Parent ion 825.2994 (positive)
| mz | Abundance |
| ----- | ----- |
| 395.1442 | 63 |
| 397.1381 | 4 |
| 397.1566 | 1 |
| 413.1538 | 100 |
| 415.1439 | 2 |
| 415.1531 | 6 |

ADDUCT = [2M+H]+
FORMULA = C22H24N2O4S
INSTRUMENT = Bruker timsTOF Pro 2
COLLISION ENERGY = 40 eV
CCS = 276.8
